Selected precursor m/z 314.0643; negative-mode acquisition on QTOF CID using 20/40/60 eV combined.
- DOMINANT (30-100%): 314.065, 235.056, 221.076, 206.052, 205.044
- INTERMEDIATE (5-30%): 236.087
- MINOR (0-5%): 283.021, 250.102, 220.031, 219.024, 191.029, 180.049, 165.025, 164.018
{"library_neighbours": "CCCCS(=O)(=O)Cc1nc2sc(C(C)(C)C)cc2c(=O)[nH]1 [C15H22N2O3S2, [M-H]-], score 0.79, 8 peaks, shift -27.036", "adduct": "[M-H]-", "candidate_formulas": "C12H17N3O3S2 (+1.4 ppm), C7H18ClN7OS2 (+4.1 ppm), C9H16ClF2N5OS (-5.2 ppm), C11H16ClF2NO5 (+9.7 ppm); 58 CHNOPSFCl formulas within 10 ppm", "formula": "C12H17N3O3S2", "smiles": "CNS(=O)(=O)Cc1nc2sc(C(C)(C)C)cc2c(=O)[nH]1", "name": "1-{6-tert-butyl-4-oxo-3H,4H-thieno[2,3-d]pyrimidin-2-yl}-N-methylmethanesulfonamide"}
